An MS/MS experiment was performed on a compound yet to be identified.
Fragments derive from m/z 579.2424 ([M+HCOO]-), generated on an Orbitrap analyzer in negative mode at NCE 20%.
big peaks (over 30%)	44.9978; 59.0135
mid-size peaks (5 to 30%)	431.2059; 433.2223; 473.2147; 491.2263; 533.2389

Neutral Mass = 534.2465
Precursor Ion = C29H39O12-
Fragments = 533.2389 C28H37O10-; 59.0135 C2H3O2-; 44.9978 CHO2-
Neutral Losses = CH2O2 (formic acid from the adduct) to 533.2389
Diagnostic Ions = 59.0135 = acetate or sugar cross-ring ion
Formula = C28H38O10
Rdbe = 10
Class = Organoheterocyclic compounds / Naphthopyrans
Groups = ester, lactone, ketone, alcohol
Smiles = C=C1CC2C3(C)C(OC(C)=O)CC(=O)OC(C)(C)C3C(O)C(OC(C)=O)C2(C)C2C(=O)OC(C)C(=O)C12C
